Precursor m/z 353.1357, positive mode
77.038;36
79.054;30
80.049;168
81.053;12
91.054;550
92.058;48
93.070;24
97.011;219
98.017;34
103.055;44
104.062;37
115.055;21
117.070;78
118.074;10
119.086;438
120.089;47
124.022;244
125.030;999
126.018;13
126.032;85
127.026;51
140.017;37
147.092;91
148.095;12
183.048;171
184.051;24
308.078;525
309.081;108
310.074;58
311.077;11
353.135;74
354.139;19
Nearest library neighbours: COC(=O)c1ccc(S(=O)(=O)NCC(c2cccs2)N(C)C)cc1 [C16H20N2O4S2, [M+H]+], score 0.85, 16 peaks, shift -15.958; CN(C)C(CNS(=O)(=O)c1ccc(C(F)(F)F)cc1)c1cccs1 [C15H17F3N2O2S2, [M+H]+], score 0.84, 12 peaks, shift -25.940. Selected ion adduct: [M+H]+. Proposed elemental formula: C17H24N2O2S2. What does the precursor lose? C2H7N (dimethylamine or ethylamine) to 308.078. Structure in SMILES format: CC(C)c1ccc(S(=O)(=O)NCC(c2cccs2)N(C)C)cc1. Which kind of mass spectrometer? Bruker timsTOF Pro 2. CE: 20/40/60 eV combined. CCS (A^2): 185.6.
